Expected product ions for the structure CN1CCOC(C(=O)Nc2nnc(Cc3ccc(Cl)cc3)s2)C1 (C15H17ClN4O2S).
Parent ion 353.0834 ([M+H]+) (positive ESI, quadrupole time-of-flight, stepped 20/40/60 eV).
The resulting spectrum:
| m/z | rel. int. | ion |
|---|---|---|
| 70.0662 | 9 | C4H8N+ |
| 72.0818 | 5 | C4H10N+ |
| 100.0763 | 67 | C5H10NO+ |
| 114.0125 | 3 | C3H4N3S+ |
| 125.0158 | 8 | C7H6Cl+ |
| 128.0713 | 5 | C6H10NO2+ |
| 226.0207 | 38 | C9H9ClN3S+ |
| 250.0212 | 3 | C11H9ClN3S+ |
| 325.0893 | 2 | C14H18ClN4OS+ |
| 353.0842 | 100 | C15H18ClN4O2S+ |
